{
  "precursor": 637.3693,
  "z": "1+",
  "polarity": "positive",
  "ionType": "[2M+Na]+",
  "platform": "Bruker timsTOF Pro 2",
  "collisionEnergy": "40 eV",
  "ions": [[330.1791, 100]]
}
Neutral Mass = 307.1896
Formula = C16H25N3O3
Fragments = 330.1791 C16H25N3NaO3+
